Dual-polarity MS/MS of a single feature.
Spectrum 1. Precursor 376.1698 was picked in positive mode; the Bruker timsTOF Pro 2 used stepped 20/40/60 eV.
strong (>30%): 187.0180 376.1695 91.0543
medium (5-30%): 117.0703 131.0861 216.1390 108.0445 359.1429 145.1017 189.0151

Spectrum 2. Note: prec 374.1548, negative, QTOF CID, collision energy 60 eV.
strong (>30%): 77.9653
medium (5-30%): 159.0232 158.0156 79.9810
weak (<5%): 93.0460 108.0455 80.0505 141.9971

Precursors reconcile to 375.1625 from 376.1698 as [M+H]+, 375.1621 from 374.1548 as [M-H]-.
Candidate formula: C19H25N3O3S
Determine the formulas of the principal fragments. from the [M-H]- precursor, 159.0232 C5H7N2O2S-; 158.0156 C5H6N2O2S-; 93.0460 C5H5N2-; 79.9810 H2NO2S-; 77.9653 NO2S-
Annotation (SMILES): O=C(c1cc(S(N)(=O)=O)cn1C)N1CCC(CCc2ccccc2)CC1
